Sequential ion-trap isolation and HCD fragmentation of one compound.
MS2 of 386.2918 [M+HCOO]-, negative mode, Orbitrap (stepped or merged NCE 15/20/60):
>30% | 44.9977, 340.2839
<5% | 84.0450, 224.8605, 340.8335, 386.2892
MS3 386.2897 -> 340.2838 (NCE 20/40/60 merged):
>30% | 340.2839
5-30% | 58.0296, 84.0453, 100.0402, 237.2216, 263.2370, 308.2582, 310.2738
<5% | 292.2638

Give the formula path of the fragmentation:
C21H40NO5- -(CH2O2)-> C20H38NO3-
Formula	C20H39NO3
Class	Sphingolipids / Ceramides
Smiles	CCCCCCCCCCCCCC=CC(O)C(CO)NC(C)=O
Name	N-acetylsphingosine
